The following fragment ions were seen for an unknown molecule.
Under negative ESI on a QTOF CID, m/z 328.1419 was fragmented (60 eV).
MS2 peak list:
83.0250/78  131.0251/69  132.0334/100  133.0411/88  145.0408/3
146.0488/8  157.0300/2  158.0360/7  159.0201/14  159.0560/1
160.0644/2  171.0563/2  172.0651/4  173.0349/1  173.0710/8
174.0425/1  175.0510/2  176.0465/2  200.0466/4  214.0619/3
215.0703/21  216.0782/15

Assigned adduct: [M-H]-. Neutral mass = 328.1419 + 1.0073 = 329.1492 Da.
Searched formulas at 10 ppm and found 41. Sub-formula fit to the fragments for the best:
C16H19N5O3 +1.2 ppm, 100%
C11H20ClN9O +3.8 ppm, 97%
C10H20N9O2P +4.3 ppm, 99%
C14H18F3N5O +8.6 ppm, 100%
Tied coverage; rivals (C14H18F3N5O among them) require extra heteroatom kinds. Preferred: C16H19N5O3, +1.2 ppm, RDBE 10.
The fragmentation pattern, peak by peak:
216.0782 C11H10N3O2-, loss of C5H8N2O
159.0201 C8H3N2O2-, loss of C8H15N3O
133.0411 C7H5N2O-, loss of C9H13N3O2
131.0251 C7H3N2O-, loss of C9H15N3O2
83.0250 C3H3N2O-, loss of C13H15N3O2
Substructures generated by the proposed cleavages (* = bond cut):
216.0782 *Oc1nc2cc(C(=O)NC(*)(C)C)ccc2[nH]1
159.0201 *Oc1nc2cc(C(*)=O)ccc2[nH]1
133.0411 *Oc1nc2cc(*)ccc2[nH]1
131.0251 *Oc1nc2cc(*)ccc2[nH]1
Confirmed: CCOc1nc2cc(C(=O)NC(C)(C)c3noc(C)n3)ccc2[nH]1 (C16H19N5O3).
